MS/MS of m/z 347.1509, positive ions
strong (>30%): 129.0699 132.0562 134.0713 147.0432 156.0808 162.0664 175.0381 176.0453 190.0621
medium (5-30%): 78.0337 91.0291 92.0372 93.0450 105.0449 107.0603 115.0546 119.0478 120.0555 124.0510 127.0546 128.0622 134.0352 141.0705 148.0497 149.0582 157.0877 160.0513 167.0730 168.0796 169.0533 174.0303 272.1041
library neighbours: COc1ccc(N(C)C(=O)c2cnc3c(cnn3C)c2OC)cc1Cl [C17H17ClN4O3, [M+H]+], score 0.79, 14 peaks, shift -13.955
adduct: [M+H]+
candidate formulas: C20H18N4O2 (+1.9 ppm), C19H22O6 (+5.7 ppm), C13H23N4O5P (+8.7 ppm); 72 CHNOPSFCl formulas within 10 ppm
formula: C20H18N4O2
fragments: 190.0621 C9H8N3O2+; 175.0381 C8H5N3O2+; 132.0562 C7H6N3+
groups: amide; methoxy; benzene ring; pyridine; pyrazole
name: 4-methoxy-N,1-dimethyl-N-(naphthalen-1-yl)-1H-pyrazolo[3,4-b]pyridine-5-carboxamide
smiles: COc1c(C(=O)N(C)c2cccc3ccccc23)cnc2c1cnn2C
instrument: Bruker timsTOF Pro 2
collision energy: 60 eV
ccs: 178.6
